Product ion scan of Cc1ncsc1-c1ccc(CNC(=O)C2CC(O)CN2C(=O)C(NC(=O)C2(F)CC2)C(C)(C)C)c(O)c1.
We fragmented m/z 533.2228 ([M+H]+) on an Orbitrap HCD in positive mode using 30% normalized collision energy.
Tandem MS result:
86.0601/290 131.0816/1000 143.0817/48 172.1135/192 192.0480/23 204.0482/286 221.0751/35 334.1225/450
